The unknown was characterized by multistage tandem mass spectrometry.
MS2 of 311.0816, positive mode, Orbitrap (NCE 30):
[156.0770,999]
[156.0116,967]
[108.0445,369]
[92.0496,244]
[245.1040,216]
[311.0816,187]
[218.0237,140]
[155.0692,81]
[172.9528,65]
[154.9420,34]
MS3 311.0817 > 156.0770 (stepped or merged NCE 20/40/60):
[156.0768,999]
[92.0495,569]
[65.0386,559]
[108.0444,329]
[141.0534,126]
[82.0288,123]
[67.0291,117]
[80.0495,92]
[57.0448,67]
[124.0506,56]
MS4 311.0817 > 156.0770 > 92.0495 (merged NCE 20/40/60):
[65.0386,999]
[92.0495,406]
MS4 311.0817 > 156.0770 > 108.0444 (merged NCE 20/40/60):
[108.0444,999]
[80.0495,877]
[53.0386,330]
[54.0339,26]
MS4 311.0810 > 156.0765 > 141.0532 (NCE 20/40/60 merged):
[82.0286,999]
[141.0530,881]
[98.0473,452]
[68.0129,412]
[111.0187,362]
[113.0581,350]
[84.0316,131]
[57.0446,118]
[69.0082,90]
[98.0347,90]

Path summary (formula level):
C12H15N4O4S+ -(C6H5NO2S)-> C6H10N3O2+ -(H4N2O2)-> C6H6N+
C12H15N4O4S+ -(C6H5NO2S)-> C6H10N3O2+ -(H4N2O)-> C6H6NO+
C12H15N4O4S+ -(C6H5NO2S)-> C6H10N3O2+ -(CH3)-> C5H7N3O2+
{"adduct": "[M+H]+", "formula": "C12H14N4O4S", "name": "sulfadimethoxine", "smiles": "c1cc(N)ccc1S(=O)(=O)Nc1cc(OC)nc(OC)n1"}
